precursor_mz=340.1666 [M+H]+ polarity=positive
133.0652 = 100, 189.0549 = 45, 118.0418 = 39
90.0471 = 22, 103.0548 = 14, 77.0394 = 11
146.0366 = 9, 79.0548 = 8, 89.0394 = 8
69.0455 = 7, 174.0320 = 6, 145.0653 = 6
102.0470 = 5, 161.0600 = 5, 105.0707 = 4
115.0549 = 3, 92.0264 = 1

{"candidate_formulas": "C12H21N9OS (+1.0 ppm), C19H21N3O3 (+3.0 ppm), C14H30ClN3S2 (+6.9 ppm); 43 CHNOPSFCl formulas within 10 ppm", "formula": "C19H21N3O3", "precursor_ion": "C19H22N3O3+", "name": "rac-N-[(1R,2S)-2-(1H-imidazol-1-yl)cyclopentyl]-5-methoxy-3-methyl-1-benzofuran-2-carboxamide", "smiles": "COc1ccc2oc(C(=O)NC3CCCC3n3ccnc3)c(C)c2c1", "instrument": "Bruker timsTOF Pro 2", "collision_energy": "60 eV", "ccs": "187.4"}
